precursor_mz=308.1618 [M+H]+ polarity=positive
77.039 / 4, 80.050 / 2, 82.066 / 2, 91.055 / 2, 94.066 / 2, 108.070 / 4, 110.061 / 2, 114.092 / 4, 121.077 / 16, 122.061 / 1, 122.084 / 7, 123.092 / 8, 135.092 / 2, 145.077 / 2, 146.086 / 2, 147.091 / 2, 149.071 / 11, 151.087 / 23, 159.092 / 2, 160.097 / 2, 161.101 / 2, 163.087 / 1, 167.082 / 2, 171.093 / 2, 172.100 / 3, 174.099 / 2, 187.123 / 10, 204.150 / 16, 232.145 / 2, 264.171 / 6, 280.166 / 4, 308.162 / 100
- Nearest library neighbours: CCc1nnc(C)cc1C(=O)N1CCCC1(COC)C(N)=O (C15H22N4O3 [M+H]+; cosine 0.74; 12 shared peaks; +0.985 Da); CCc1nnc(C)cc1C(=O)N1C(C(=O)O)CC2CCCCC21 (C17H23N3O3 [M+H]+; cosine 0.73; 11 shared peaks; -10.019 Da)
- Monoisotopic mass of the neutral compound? 307.1532
- Formula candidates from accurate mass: C8H18F5N7 (+0.5 ppm), C14H26ClNO4 (-1.7 ppm), C15H21N3O4 (+4.3 ppm), C15H21F4NO (-4.6 ppm); 23 CHNOPSFCl formulas within 10 ppm
- State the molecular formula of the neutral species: C15H21N3O4
- Can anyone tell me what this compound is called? 1-(3-ethyl-6-methylpyridazine-4-carbonyl)-2-(methoxymethyl)pyrrolidine-2-carboxylic acid
- 2D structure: CCc1nnc(C)cc1C(=O)N1CCCC1(COC)C(=O)O
- Instrument: Bruker timsTOF Pro 2
- Which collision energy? stepped 20/40/60 eV
- CCS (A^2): 170.1
